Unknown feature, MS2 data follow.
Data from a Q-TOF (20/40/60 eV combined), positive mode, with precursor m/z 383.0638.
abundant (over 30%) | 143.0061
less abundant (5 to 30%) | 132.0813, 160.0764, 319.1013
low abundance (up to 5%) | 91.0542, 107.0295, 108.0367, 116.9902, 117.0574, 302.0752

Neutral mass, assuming [M+H]+: 383.0638 - 1.0073 = 382.0565 Da.
Accurate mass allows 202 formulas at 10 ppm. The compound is C17H16ClFN2O3S (+2.9 ppm, 10 rings plus double bonds).
The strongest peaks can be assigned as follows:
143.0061 C7H5ClF+, loss of C10H12N2O3S
132.0813 C9H10N+, loss of C8H7ClFNO3S
107.0295 C7H4F+, loss of C10H13ClN2O3S
Fragment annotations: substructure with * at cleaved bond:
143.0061 *Cc1cc(Cl)ccc1F
107.0295 *Cc1cc(*)ccc1F
Everything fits O=C1Cc2ccccc2N1CCNS(=O)(=O)Cc1cc(Cl)ccc1F, a C17H16ClFN2O3S molecule.
